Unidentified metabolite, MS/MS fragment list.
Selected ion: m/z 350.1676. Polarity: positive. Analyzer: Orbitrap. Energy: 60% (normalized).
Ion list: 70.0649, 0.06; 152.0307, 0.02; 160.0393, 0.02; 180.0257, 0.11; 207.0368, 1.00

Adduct [M+H]+ -> M = 350.1676 - 1.0073 = 349.1603 Da
Accurate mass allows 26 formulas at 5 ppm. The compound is C18H21F2N3O2 (+0.4 ppm, 9 rings plus double bonds).
Identify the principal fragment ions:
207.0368 C10H5F2N2O+, loss of C8H17NO
70.0649 C4H8N+, loss of C14H14F2N2O2
Taken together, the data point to 1-[1-tert-butyl-3-(2,4-difluorophenyl)-1H-pyrazole-4-carbonyl]-3-methylazetidin-3-ol (C18H21F2N3O2; CC1(O)CN(C(=O)c2cn(C(C)(C)C)nc2-c2ccc(F)cc2F)C1).
